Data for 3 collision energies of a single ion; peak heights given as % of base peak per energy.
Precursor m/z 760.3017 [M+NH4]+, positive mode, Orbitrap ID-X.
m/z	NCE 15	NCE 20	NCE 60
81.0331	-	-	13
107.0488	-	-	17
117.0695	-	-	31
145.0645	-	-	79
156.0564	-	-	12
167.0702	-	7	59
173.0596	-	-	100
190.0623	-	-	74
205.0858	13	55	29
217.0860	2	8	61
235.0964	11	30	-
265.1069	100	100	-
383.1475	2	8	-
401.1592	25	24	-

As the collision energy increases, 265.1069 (C14H17O5+) gives way to 173.0596 (C11H9O2+) as the dominant ion.
fragments: 401.1592 C22H25O7+; 265.1069 C14H17O5+; 235.0964 C13H15O4+; 217.0860 C13H13O3+; 205.0858 C12H13O3+; 190.0623 C11H10O3+; 173.0596 C11H9O2+; 167.0702 C9H11O3+
formula: C34H46O18
class: Lignans, neolignans and related compounds / Lignan glycosides
smiles: COc1cc(C2OCC3C(c4cc(OC)c(OC5OC(CO)C(O)C(O)C5O)c(OC)c4)OCC23)cc(OC)c1OC1OC(CO)C(O)C(O)C1O
name: Liriodendrin
reported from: Eleutherococcus senticosus, Viscum album, Kalopanax septemlobus, among others
